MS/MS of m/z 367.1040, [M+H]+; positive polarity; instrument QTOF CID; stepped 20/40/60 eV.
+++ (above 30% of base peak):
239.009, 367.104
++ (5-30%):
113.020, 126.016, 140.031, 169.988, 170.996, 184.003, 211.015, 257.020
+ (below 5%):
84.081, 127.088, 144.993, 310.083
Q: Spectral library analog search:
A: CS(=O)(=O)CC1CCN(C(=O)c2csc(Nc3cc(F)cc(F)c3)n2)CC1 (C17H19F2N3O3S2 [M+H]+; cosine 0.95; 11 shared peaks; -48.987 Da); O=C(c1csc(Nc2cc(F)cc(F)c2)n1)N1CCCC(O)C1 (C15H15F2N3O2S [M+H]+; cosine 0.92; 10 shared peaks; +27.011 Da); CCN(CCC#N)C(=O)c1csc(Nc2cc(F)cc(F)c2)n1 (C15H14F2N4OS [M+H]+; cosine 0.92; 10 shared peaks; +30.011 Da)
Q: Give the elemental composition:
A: C16H16F2N4O2S
Q: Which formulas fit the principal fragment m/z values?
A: 239.009 C10H5F2N2OS+, 211.015 C9H5F2N2S+, 126.016 C6H2F2N+, 113.020 C6H3F2+, 84.081 C5H10N+
Q: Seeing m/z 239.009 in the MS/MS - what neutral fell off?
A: C6H12N2O
Q: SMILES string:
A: CCN(C(=O)c1csc(Nc2cc(F)cc(F)c2)n1)C1CCNC1=O
